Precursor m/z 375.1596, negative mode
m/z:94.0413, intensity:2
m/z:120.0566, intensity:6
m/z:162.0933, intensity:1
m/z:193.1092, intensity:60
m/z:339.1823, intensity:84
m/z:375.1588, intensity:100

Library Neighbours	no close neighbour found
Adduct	[M+Cl]-
Candidate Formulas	C19H24N4O2 (+0.8 ppm), C15H29FO7 (+1.4 ppm), C14H27F3N4S (-1.9 ppm), C16H30F2O3S (+5.4 ppm); 38 CHNOPSFCl formulas within 10 ppm
Formula	C19H24N4O2
Fragments	339.1823 C19H23N4O2-; 193.1092 C9H13N4O-; 120.0566 C6H6N3-
Neutral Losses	ClH (hydrogen chloride) to 339.1823
Smiles	Cc1ccccc1CCC(=O)NC1CCOCC1Nc1ccncn1
Name	3-(2-methylphenyl)-N-[(3S,4S)-3-[(pyrimidin-4-yl)amino]oxan-4-yl]propanamide
Instrument	Bruker timsTOF Pro 2
Collision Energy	20/40/60 eV combined
Ccs	190.1
